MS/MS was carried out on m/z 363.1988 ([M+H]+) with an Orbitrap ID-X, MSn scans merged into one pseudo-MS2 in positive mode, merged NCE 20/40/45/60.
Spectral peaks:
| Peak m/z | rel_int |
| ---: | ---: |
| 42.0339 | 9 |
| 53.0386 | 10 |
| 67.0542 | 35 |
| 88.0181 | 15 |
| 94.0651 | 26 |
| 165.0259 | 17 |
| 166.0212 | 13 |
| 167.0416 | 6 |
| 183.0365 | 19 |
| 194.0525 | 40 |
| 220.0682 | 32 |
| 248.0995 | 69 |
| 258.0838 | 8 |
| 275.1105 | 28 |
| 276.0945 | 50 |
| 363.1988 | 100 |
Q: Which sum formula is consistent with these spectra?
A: C19H24F2N4O
Q: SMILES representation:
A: Fc1cc2nc(N3CCCC(C(=O)NC(C)CCC)C3)cnc2cc1F
